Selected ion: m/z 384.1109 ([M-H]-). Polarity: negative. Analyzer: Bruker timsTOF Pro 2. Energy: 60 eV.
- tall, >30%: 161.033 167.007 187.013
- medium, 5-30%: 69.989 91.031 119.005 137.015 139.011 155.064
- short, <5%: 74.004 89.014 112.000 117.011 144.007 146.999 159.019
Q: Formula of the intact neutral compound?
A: C16H18F3N5OS
Q: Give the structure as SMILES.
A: Cc1nc(CN2CCN(C(=O)Nc3cccc(C(F)(F)F)n3)CC2)cs1
Q: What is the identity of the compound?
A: 4-[(2-methyl-1,3-thiazol-4-yl)methyl]-N-[6-(trifluoromethyl)pyridin-2-yl]piperazine-1-carboxamide
